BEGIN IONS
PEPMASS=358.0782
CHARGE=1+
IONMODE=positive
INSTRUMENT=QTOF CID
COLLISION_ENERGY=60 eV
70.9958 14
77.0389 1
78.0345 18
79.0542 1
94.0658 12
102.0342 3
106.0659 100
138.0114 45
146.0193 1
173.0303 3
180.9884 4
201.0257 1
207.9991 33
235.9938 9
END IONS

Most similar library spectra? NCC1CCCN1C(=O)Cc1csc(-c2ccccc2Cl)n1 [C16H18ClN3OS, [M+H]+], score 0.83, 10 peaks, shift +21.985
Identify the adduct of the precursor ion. [M+H]+
Chemical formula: C18H16ClN3OS
Note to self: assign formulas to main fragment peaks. 207.9991 C10H7ClNS+, 106.0659 C7H8N+, 78.0345 C5H4N+
What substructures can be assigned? amide; benzene ring; pyridine; thiazole; aryl chloride
Structural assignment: O=C(Cc1csc(-c2ccccc2Cl)n1)NCCc1ccccn1
